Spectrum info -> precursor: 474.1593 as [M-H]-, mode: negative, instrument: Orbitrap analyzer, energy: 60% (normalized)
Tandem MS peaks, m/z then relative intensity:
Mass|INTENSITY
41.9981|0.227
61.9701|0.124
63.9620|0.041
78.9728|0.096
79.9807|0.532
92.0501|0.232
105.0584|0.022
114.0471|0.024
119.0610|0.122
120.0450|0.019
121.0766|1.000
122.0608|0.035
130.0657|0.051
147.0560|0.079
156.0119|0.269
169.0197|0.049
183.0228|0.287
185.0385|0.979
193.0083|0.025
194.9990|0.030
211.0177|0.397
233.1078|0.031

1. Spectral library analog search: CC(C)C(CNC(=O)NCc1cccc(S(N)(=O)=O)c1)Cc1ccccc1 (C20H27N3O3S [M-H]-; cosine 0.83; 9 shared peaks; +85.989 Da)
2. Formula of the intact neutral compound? C25H25N5O3S
3. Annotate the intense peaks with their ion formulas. 211.0177 C8H7N2O3S-; 185.0385 C7H9N2O2S-; 183.0228 C7H7N2O2S-; 121.0766 C7H9N2-; 79.9807 H2NO2S-
4. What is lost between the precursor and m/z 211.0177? C17H17N3
5. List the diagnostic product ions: 41.9981 = cyanate
6. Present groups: sulfonamide; urea; benzene ring; pyrazole
7. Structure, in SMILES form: NS(=O)(=O)c1cccc(CNC(=O)NCc2cn(Cc3ccccc3)nc2-c2ccccc2)c1
